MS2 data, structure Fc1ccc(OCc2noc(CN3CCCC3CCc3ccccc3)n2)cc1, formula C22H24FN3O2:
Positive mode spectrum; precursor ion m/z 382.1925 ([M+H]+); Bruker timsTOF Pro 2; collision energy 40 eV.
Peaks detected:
84.0808 100
188.1437 9
CCS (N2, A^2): 185.6
